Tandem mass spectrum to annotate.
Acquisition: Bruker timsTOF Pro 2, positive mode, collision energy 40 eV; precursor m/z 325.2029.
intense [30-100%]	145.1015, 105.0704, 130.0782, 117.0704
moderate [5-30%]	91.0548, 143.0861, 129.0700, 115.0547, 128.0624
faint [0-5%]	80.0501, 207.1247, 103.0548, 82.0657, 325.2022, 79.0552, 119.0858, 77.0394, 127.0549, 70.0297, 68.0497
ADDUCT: [M+H]+
NEUTRAL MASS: 324.1950
DIAGNOSTIC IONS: 91.0548 = benzyl/tropylium
FORMULA: C19H24N4O
RDBE: 10
GROUPS: amide; benzene ring
SMILES: Cc1ccccc1C1CC(N(C(=O)c2cnnn2CC)C2CC2)C1
NAME: N-cyclopropyl-1-ethyl-N-[3-(2-methylphenyl)cyclobutyl]-1H-1,2,3-triazole-5-carboxamide
